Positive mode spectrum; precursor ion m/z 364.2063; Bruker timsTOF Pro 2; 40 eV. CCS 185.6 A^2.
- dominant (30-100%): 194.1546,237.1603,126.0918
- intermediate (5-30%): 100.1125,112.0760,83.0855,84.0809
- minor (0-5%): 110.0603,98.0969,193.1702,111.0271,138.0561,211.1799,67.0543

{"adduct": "[M+H]+", "formula": "C19H29N3O2S", "smiles": "CC1CCCN(C(=O)C2CCN(C(=O)NCCc3cccs3)CC2)C1"}
